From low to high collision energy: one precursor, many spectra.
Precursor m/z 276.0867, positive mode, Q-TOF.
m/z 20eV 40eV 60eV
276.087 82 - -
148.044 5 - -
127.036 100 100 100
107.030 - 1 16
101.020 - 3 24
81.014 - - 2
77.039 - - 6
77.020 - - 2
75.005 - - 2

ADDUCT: [M+H]+
FRAGMENTS: 127.036 C7H5F2+
FORMULA: C12H15F2NO2S
SMILES: O=S1(=O)CCCC1CNCc1c(F)cccc1F
